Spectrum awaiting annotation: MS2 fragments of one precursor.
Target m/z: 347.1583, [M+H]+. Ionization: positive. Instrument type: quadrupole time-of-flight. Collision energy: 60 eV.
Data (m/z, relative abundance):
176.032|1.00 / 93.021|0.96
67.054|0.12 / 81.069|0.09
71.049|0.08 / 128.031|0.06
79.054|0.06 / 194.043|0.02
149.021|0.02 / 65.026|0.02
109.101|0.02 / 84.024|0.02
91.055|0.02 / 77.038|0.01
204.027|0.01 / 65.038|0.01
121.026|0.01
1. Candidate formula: C16H21F3N2O3
2. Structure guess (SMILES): CC(CCC1CCCO1)NC(=O)c1cccc(OCC(F)(F)F)n1
3. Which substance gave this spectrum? N-[4-(oxolan-2-yl)butan-2-yl]-6-(2,2,2-trifluoroethoxy)pyridine-2-carboxamide
